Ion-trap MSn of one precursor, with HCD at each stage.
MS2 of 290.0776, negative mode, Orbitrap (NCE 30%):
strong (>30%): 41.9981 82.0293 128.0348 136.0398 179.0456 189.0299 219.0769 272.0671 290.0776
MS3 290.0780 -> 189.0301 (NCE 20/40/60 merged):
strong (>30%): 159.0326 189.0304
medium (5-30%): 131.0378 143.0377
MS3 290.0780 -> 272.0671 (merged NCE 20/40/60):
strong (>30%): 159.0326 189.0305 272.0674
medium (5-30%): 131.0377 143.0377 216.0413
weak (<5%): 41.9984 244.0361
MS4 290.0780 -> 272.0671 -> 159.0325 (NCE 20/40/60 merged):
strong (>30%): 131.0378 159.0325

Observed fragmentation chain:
C13H12N3O5- -(C4H7NO2)-> C9H5N2O3-
C13H12N3O5- -(H2O)-> C13H10N3O4- -(C4H5N2O2)-> C9H5NO2-
How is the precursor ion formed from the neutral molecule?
[M-H]-
Q: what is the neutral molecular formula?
C13H13N3O5
Compound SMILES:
Cc1c(C(=O)NC2CCC(=O)NC2=O)cccc1[N+](=O)[O-]
